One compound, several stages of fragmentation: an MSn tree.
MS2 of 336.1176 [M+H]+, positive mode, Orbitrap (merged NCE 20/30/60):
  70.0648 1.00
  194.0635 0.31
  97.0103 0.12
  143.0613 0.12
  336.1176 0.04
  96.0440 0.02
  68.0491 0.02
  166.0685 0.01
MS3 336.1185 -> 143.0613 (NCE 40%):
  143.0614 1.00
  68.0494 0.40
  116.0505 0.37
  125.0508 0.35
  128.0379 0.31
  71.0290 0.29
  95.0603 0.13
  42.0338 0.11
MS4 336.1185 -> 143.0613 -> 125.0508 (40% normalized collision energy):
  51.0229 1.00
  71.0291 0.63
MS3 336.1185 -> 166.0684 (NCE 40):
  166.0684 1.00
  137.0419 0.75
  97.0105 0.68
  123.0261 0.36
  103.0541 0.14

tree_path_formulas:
C16H19FN3O2S+ -(C10H11NOS)-> C6H8FN2O+ -(H2O)-> C6H6FN2+
C16H19FN3O2S+ -(C7H7FN2O2)-> C9H12NS+
{"formula": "C16H18FN3O2S", "smiles": "CCc1ncnc(OC2CCN(C(=O)Cc3ccsc3)C2)c1F"}
